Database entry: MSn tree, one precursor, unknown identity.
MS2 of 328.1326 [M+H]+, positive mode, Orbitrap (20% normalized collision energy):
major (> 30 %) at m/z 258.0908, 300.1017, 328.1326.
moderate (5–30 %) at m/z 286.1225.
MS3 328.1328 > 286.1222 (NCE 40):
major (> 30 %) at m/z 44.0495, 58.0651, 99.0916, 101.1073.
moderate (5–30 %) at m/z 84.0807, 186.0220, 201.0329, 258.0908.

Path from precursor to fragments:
C14H22N3O4S+ -(C2H2O)-> C12H20N3O3S+
Give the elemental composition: C14H21N3O4S. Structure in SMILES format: CCOc1ccncc1S(=O)(=O)N1CCCN(C(C)=O)CC1.
